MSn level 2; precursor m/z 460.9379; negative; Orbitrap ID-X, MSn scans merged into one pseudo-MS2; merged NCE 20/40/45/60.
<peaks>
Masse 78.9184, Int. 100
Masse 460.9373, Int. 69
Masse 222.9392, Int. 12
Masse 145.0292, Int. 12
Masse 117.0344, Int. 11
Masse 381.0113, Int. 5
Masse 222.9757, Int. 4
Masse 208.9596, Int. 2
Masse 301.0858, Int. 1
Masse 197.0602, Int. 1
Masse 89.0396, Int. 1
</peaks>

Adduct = [M-H]-
Formula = C20H16Br2O3
Fragments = 381.0113 C20H14BrO3-, 222.9392 C9H4BrO2-, 145.0292 C9H5O2-, 117.0344 C8H5O-, 78.9184 Br-
Diagnostic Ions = 78.9184 = bromide
Groups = ketone, phenol, benzene ring, aryl bromide
Smiles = O=C1C(=Cc2ccc(O)c(Br)c2)CCCC1=Cc1ccc(O)c(Br)c1
Name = Histone Acetyltransferase Inhibitor II
